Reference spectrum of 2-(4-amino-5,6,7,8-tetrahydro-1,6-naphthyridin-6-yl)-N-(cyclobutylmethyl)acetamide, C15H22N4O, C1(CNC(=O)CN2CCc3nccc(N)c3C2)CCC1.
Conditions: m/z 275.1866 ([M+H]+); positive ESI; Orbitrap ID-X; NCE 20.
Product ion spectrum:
DOMINANT: [275.1869]
INTERMEDIATE: [162.1026, 133.0760, 121.0760]
MINOR: [190.0975, 167.1179]
